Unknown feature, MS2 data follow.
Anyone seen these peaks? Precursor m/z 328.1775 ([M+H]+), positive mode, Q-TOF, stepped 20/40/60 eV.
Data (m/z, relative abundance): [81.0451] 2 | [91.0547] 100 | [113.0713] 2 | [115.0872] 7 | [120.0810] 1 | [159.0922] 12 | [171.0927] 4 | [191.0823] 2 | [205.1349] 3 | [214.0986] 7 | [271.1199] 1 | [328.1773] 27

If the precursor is [M+H]+, then M = 328.1775 - 1.0073 = 327.1702 Da.
30 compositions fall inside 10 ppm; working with C17H21N5O2 (+2.1 ppm; RDBE 10).
Major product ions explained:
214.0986 C12H12N3O+, loss of C5H10N2O
171.0927 C11H11N2+, loss of C6H11N3O2
159.0922 C10H11N2+, loss of C7H11N3O2
115.0872 C5H11N2O+, loss of C12H11N3O
91.0547 C7H7+, loss of C10H15N5O2; benzyl/tropylium
Likely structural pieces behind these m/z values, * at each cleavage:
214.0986 *C(=O)NCc1ccc(Cn2ccnc2)cc1
171.0927 *Cc1ccc(Cn2ccnc2)cc1
159.0922 *c1ccc(Cn2ccnc2)cc1
115.0872 *N1CC(=O)N(CC)C1
These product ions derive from CCN1CN(C(=O)NCc2ccc(Cn3ccnc3)cc2)CC1=O, molecular formula C17H21N5O2.
